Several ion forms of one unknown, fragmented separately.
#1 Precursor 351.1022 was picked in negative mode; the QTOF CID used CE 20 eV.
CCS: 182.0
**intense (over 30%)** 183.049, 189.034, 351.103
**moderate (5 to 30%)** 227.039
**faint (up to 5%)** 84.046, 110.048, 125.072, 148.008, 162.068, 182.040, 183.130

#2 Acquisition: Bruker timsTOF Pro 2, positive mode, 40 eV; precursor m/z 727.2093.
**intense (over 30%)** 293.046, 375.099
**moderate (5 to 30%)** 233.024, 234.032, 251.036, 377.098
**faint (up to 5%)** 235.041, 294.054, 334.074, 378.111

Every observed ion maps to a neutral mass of 352.1095 from 351.1022 as [M-H]-; 352.1100 from 727.2093 as [2M+Na]+.
Which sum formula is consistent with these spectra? C16H20N2O5S. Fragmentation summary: from the [2M+Na]+ precursor, 375.099 C16H20N2NaO5S+, 334.074 C16H16NO5S+, 233.024 C10H10NaO3S+. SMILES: c1cc(C(C)C)c(S(=O)(=O)N(C)c2c(C)noc2C)cc1C(=O)O.
